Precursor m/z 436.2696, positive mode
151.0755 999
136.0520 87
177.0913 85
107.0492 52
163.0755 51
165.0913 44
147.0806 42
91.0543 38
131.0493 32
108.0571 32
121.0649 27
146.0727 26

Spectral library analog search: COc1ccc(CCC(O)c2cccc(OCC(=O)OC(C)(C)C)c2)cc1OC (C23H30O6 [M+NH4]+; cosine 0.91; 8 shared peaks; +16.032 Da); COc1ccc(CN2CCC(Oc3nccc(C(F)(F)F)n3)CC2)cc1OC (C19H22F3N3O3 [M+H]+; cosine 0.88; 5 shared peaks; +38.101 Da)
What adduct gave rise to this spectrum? [M+NH4]+
Neutral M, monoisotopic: 418.2355
Which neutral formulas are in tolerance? C15H36FN4O6P (+0.3 ppm), C24H34O6 (+0.6 ppm), C17H31F5N4O2 (-2.3 ppm), C16H37F2N4O2PS (+3.5 ppm), C14H35FN6O5S (-3.8 ppm); 44 CHNOPSFCl formulas within 5 ppm
Chemical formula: C24H34O6
Formula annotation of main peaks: 177.0913 C11H13O2+; 165.0913 C10H13O2+; 163.0755 C10H11O2+; 151.0755 C9H11O2+; 147.0806 C10H11O+; 136.0520 C8H8O2+; 107.0492 C7H7O+; 91.0543 C7H7+
The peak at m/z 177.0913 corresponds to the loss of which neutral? C13H25NO4
Is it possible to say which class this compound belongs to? Lignans, neolignans and related compounds / Dibenzylbutane lignans
Which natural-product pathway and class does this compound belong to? Shikimates and Phenylpropanoids / Lignans / Dibenzylbutane lignans
Structure, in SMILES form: COCC(Cc1ccc(OC)c(OC)c1)C(COC)Cc1ccc(OC)c(OC)c1
Name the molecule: Phyllanthin
Where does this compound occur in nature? Phyllanthus niruri, Phyllanthus amarus, Phyllanthus urinaria, among others
MS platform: Orbitrap ID-X
Which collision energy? 60% (normalized)
